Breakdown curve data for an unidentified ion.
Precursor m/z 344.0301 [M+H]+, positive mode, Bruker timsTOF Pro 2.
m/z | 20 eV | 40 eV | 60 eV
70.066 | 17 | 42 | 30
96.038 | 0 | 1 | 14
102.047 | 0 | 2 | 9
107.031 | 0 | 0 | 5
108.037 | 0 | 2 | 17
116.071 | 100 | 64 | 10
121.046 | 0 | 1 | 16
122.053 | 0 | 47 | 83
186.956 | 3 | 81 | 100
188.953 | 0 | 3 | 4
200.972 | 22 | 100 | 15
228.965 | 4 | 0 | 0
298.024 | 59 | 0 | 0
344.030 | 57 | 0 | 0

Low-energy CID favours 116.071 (C5H10NO2+), whereas high-energy CID favours 186.956 (C7H5BrF+).
1. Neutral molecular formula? C14H15BrFNO3
2. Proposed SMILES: O=C(O)C1CCCN1C(=O)CCc1ccc(Br)cc1F
3. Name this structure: (2R)-1-[3-(4-bromo-2-fluorophenyl)propanoyl]pyrrolidine-2-carboxylic acid
